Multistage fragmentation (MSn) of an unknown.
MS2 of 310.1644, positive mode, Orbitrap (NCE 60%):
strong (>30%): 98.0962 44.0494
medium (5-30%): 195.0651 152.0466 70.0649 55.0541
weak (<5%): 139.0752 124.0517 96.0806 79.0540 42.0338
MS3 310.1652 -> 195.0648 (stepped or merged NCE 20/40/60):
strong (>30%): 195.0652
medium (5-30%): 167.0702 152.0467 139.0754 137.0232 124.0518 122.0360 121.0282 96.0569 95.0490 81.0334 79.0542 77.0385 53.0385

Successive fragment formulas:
C16H24NO5+ -(C6H13NO)-> C10H11O4+
adduct	[M+H]+
formula	C16H23NO5
smiles	COc1cc(C(=O)OC2CCN(C)CC2)cc(OC)c1OC
name	1-methylpiperidin-4-yl 3,4,5-trimethoxybenzoate
